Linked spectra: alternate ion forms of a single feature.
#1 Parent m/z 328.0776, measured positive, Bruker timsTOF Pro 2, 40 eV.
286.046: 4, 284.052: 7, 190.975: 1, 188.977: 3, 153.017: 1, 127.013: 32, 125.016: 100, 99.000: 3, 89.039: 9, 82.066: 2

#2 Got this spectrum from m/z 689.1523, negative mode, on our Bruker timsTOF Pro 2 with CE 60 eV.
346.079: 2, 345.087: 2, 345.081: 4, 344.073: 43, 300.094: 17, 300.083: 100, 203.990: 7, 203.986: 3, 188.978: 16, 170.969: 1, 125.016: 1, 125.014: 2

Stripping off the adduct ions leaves 345.0809 from 328.0776 as [M+H-H2O]+, 345.0798 from 689.1523 as [2M-H]-.
Neutral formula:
C15H20ClNO4S
Main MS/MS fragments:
from the [M+H-H2O]+ precursor, 284.052 C13H15ClNO2S+, 188.977 C7H6ClO2S+, 125.016 C7H6Cl+, 89.039 C7H5+
Record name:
3-[1-(5-chloro-2-methylbenzenesulfonyl)piperidin-3-yl]propanoic acid
Give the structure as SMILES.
C(CC(=O)O)C1CCCN(S(=O)(=O)c2cc(Cl)ccc2C)C1
